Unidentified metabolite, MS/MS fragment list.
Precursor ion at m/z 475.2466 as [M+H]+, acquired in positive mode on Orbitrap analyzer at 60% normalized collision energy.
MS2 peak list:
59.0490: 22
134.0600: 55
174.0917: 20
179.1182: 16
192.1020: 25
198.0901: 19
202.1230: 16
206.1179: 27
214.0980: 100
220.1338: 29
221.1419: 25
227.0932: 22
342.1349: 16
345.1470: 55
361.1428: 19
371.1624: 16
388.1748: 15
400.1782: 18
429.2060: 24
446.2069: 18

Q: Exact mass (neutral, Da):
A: 474.2379
Q: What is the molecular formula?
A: C26H30N6O3
Q: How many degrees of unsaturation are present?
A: 15
Q: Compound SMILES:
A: CCOc1cc(N2CCC(O)CC2)ccc1Nc1ncc2c(n1)N(C)c1ccccc1C(=O)N2C
Q: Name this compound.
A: XMD8-92
